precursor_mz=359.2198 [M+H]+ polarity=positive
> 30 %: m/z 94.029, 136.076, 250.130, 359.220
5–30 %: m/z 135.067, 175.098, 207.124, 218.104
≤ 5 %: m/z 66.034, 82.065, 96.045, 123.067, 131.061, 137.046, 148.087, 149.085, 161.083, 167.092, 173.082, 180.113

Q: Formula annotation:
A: C18H26N6O2
Q: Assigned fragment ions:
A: 250.130 C11H16N5O2+; 207.124 C10H15N4O+; 175.098 C9H11N4+; 136.076 C8H10NO+; 94.029 C5H4NO+
Q: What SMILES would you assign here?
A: COC1CC(CNC(=O)c2cccn2C(C)C)N(c2cc(N)ncn2)C1
Q: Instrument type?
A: Bruker timsTOF Pro 2
Q: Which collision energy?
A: stepped 20/40/60 eV
Q: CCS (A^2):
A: 191.9
